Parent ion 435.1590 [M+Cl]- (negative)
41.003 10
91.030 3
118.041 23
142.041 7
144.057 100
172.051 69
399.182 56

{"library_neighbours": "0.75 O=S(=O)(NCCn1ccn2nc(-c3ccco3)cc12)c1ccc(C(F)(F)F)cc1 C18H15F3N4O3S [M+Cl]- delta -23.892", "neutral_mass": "400.1899", "formula": "C24H24N4O2", "fragments": "399.182 C24H23N4O2-; 172.051 C9H6N3O-; 144.057 C8H6N3-; 118.041 C6H4N3-; 41.003 C2HO-", "smiles": "O=C(CCc1nc2ncccc2[nH]1)N(Cc1ccccc1)CC(O)c1ccccc1", "instrument": "Orbitrap ID-X, MSn scans merged into one pseudo-MS2", "collision_energy": "merged NCE 15/20/40/60"}
